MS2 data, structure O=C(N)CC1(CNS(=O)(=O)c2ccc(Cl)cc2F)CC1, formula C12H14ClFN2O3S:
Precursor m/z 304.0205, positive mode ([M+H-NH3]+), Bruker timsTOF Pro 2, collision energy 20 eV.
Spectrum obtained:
peak_mz;RA (%);annotation
82.065;5;C5H8N+
95.049;14;C6H7O+
110.061;5;
111.070;2;C6H9NO+
144.985;2;
192.952;100;C6H3ClFO2S+
304.022;41;C12H12ClFNO3S+
CCS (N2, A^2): 161.8
